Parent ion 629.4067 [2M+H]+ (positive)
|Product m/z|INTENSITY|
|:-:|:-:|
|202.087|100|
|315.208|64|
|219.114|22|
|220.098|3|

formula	C19H26N2O2
precursor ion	C38H53N4O4+
fragments	315.208 C19H27N2O2+; 219.114 C12H15N2O2+; 202.087 C12H12NO2+
groups	amide, lactam, benzene ring
smiles	CCCC1(CNC(=O)c2cccc(CN3CCCC3=O)c2)CC1
instrument	Bruker timsTOF Pro 2
collision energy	40 eV
ccs	250.0
